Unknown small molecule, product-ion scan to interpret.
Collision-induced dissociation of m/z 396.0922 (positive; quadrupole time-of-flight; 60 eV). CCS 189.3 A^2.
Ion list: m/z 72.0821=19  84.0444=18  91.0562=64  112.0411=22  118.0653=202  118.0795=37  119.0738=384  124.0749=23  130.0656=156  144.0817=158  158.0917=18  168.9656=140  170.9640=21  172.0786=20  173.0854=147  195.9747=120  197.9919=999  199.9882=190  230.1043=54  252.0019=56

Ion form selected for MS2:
[M+H]+
Neutral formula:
C17H22BrN3O3
Top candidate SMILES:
CCCNC(=O)CNC(=O)C1CC(=O)N(c2ccc(Br)c(C)c2)C1
